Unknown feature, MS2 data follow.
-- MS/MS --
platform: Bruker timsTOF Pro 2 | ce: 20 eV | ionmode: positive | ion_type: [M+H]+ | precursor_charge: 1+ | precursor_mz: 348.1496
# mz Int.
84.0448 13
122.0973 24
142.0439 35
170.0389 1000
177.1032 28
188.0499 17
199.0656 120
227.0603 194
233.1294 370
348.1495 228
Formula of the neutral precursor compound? C16H21N5O2S
Please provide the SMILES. Cc1cccc(C)c1NC(=O)CNC(=O)C(C)Sc1nncn1C
